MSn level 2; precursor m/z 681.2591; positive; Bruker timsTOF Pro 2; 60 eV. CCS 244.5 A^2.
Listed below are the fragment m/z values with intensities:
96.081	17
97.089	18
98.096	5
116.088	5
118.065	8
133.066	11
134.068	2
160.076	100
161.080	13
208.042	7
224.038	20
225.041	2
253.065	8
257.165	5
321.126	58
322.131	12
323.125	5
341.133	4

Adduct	[2M+H]+
Formula	C16H21FN2O3S
Smiles	CC(=O)N1CCc2ccc(S(=O)(=O)N3CCCC(C)(F)C3)cc21
